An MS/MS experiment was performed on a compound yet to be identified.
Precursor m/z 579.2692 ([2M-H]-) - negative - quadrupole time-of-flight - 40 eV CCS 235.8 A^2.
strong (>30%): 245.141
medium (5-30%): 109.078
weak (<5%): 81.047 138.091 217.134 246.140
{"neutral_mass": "290.1379", "precursor_ion": "C28H35N8O6-", "fragments": "245.141 C13H17N4O-; 138.091 C8H12NO-", "formula": "C14H18N4O3", "rdbe": "8", "groups": "carboxylic acid, amide, pyrrolidine", "smiles": "O=C(O)c1cn(C2CCN(C(=O)C3CC=CCC3)C2)nn1"}
